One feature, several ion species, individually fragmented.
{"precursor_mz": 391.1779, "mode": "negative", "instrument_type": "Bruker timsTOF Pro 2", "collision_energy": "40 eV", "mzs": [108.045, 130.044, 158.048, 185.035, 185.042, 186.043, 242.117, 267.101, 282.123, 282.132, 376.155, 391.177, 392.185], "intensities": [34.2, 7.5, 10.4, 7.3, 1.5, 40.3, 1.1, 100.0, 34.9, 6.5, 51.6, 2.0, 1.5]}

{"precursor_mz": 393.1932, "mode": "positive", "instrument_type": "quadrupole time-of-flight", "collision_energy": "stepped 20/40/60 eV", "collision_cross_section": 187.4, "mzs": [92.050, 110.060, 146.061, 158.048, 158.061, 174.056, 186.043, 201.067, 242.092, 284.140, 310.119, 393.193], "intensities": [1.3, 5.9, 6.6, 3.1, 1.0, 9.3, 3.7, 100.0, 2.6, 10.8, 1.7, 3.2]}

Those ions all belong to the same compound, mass 392.1852 from 391.1779 as [M-H]-; 392.1859 from 393.1932 as [M+H]+.
Formula: C22H24N4O3
Fragments: from the [M-H]- precursor, 376.155 C21H20N4O3-; 282.123 C16H16N3O2-; 186.043 C10H6N2O2-; 158.048 C9H6N2O-; 108.045 C6H6NO-
Smiles: COc1ccc(-c2n[nH]cc2C(=O)N2CCC(Oc3ccc(C)cn3)CC2)cc1
